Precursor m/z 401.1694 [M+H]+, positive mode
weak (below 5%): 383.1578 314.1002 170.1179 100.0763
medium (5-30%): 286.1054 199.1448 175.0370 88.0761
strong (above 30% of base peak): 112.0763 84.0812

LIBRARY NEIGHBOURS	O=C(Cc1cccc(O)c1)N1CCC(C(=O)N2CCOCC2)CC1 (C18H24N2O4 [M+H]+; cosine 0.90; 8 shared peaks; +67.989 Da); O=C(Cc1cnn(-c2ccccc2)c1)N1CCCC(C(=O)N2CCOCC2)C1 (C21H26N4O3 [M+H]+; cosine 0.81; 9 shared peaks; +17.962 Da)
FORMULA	C19H23F3N2O4
FRAGMENTS	199.1448 C10H19N2O2+; 112.0763 C6H10NO+; 84.0812 C5H10N+
SMILES	O=C(Cc1ccc(OC(F)(F)F)cc1)N1CCCC(C(=O)N2CCOCC2)C1
INSTRUMENT	Bruker timsTOF Pro 2
COLLISION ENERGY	40 eV
CCS	188.9
